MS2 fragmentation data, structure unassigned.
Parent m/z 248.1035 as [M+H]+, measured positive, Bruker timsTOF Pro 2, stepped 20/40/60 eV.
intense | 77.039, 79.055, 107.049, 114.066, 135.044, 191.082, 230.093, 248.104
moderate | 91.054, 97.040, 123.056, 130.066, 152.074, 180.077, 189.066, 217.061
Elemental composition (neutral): C12H13N3O3. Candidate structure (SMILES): CNC(=O)Cc1noc(C2CC2c2ccco2)n1.
